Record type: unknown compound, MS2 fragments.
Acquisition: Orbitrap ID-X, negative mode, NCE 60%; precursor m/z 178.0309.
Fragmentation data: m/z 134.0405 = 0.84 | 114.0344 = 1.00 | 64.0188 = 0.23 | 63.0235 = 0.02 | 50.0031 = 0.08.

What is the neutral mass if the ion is [M-H]-? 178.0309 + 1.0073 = 179.0382 Da.
How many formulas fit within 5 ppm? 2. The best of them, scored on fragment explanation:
C9H6FNO2 -0.4 ppm, 100%
C4H7ClFN5 +4.3 ppm, 61%
With C9H6FNO2, the peak at m/z 134.0405 becomes C8H5FN-; with C4H7ClFN5 it stays unassigned.
Record: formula C9H6FNO2; mass accuracy -0.4 ppm; RDBE 7; chosen by fragment support.
So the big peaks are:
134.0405 C8H5FN-, loss of carbon dioxide (CO2)
114.0344 C8H4N-, loss of CHFO2
Substructures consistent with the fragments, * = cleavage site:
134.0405 *c1cc2cc(F)ccc2[nH]1
114.0344 *c1ccc2[nH]c(*)cc2c1
Matched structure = 5-Fluoroindole-2-carboxylic acid, C9H6FNO2, O=C(O)c1cc2cc(F)ccc2[nH]1
